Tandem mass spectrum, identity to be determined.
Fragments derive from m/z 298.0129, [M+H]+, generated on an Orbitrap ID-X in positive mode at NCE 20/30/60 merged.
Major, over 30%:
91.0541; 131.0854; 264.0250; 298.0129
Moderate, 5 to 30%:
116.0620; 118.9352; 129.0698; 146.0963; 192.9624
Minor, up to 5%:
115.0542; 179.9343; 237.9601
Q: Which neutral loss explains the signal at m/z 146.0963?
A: C3HClOS2
Q: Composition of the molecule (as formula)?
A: C13H12ClNOS2
Q: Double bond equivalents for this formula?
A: 8
Q: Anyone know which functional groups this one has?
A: aniline nitrogen, benzene ring, aryl chloride
Q: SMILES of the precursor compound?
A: CC1c2ccccc2CCN1c1ssc(=O)c1Cl
